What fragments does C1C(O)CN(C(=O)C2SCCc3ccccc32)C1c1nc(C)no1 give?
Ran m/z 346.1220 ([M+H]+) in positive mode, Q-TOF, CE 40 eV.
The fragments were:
+ (0-5%): m/z 68.049 [C4H6N+]
++ (5-30%): m/z 115.055 [C9H7+], 86.060 [C4H8NO+], 151.038
+++ (30-100%): m/z 149.043 [C9H9S+]
